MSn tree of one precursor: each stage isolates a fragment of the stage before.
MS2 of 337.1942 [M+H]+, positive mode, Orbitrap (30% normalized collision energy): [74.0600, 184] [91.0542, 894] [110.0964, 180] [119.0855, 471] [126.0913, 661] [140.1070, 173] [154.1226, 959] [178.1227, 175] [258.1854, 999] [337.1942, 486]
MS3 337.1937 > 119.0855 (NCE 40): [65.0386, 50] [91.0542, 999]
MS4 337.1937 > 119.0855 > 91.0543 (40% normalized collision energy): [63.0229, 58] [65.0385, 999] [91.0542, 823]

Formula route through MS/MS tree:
C18H29N2O2S+ -(C9H18N2O2S)-> C9H11+ -(C2H4)-> C7H7+
Q: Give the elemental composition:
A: C18H28N2O2S
Q: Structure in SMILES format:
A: CN=S1(=O)CCC2(CC1)CN(CC(C)c1ccccc1)CCO2
